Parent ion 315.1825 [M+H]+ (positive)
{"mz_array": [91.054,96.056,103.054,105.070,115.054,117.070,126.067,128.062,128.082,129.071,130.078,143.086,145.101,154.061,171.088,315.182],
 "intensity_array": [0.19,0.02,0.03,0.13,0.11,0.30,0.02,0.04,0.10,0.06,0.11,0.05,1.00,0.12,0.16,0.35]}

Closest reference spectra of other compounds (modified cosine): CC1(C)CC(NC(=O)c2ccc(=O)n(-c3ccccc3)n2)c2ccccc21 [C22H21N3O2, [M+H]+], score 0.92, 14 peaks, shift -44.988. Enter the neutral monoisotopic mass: 314.1743. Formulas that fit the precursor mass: C17H22N4O2 (+3.0 ppm), C17H30OS2 (+4.5 ppm), C9H26N6O4S (+5.1 ppm), C12H28FN2O4P (-5.9 ppm), C16H26O6 (+7.3 ppm); 28 CHNOPSFCl formulas within 10 ppm. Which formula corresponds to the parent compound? C17H22N4O2. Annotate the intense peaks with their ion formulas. 145.101 C11H13+, 117.070 C9H9+, 91.054 C7H7+. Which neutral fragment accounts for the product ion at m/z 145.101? C6H10N4O2. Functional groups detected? methoxy, urea, benzene ring, pyrazole. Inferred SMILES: COc1nn(C)cc1NC(=O)NC1CCCc2ccccc2C1. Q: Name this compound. 3-(3-methoxy-1-methyl-1H-pyrazol-4-yl)-1-{6,7,8,9-tetrahydro-5H-benzo[7]annulen-6-yl}urea. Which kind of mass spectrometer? Bruker timsTOF Pro 2. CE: stepped 20/40/60 eV.
